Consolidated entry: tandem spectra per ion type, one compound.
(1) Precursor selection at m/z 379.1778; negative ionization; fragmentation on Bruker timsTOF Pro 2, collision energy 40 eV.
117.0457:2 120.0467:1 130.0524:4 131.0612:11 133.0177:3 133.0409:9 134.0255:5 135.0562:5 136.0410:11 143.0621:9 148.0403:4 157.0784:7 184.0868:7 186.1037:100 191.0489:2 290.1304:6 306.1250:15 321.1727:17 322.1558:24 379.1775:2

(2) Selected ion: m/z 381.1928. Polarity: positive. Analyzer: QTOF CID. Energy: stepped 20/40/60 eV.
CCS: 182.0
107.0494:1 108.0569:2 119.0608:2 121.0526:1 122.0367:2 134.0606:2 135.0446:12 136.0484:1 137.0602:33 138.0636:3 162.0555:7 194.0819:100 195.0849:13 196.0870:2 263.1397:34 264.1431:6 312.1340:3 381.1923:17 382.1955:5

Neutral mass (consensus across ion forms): 380.1851 from 379.1778 as [M-H]-; 380.1855 from 381.1928 as [M+H]+
Formula: C21H24N4O3
Fragments: from the [M-H]- precursor, 322.1558 C19H20N3O2-, 321.1727 C19H21N4O-, 306.1250 C18H16N3O2-, 186.1037 C11H12N3-, 131.0612 C8H7N2-
Smiles: COc1ccc(CN2CCCC2c2nc3ccccc3[nH]2)cc1OCC(N)=O
